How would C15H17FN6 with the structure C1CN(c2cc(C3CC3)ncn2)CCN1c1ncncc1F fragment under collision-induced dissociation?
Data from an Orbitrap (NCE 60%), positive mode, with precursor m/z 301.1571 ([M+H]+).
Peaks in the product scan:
166.077=100[C8H9FN3+] 162.103=37[C9H12N3+] 135.092=23 188.118=17[C11H14N3+] 97.020=11[C4H2FN2+] 146.071=11[C8H8N3+] 140.062=10[C6H7FN3+] 118.065=10 108.081=7 134.084=7 113.051=6 121.076=6[C7H9N2+] 119.060=5[C7H7N2+] 68.049=4[C4H6N+] 70.065=4[C4H8N+] 65.038=3 92.049=3 142.041=3 151.054=3 44.049=2[C2H6N+]
